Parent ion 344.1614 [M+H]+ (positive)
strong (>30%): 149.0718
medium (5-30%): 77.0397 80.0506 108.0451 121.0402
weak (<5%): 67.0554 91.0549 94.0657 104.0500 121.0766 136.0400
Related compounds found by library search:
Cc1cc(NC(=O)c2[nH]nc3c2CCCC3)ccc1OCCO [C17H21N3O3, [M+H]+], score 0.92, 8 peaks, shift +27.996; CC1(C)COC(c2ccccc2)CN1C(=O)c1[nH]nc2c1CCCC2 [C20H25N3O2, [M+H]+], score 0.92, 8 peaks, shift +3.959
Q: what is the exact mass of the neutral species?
343.1532
Formulas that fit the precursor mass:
C18H21N3O4 (+2.7 ppm), C9H26N7O3PS (-4.1 ppm), C17H24F2NO2P (+8.3 ppm), C11H26N3O7P (+9.6 ppm); 51 CHNOPSFCl formulas within 10 ppm
Q: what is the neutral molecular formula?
C18H21N3O4
What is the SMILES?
CC(C)Oc1ccc(C(=O)O)cc1NC(=O)c1n[nH]c2c1CCCC2
Which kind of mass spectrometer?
Bruker timsTOF Pro 2
Which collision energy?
60 eV
Collision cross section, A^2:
184.8
